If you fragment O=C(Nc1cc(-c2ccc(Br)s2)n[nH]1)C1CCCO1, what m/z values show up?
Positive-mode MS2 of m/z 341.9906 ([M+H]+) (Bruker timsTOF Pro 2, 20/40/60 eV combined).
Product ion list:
ProductMz,RA
71.0502,82
136.0223,53
165.0363,243
191.0158,55
243.9547,1000
323.9795,26
341.9909,567
CCS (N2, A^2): 172.1
